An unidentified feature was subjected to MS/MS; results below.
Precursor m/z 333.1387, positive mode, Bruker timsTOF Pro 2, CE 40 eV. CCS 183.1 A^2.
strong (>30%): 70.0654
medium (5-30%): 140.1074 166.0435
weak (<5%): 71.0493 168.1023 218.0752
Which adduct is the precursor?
[M+H]+
Composition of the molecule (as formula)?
C16H20N4O2S
Tentative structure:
CCCC(=O)N1CCCC1C(=O)Nc1cc(-c2cccs2)n[nH]1
